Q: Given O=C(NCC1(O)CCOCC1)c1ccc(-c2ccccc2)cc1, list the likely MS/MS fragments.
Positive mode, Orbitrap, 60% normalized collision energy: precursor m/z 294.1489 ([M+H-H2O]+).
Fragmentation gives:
S over 30%: 181.066 [C13H9O+] / 153.071 [C12H9+]. M 5 to 30%: 152.063 [C12H8+] / 97.065 [C6H9O+]. W up to 5%: 171.082 / 155.086 [C12H11+] / 79.054 [C6H7+] / 69.070 [C5H9+].
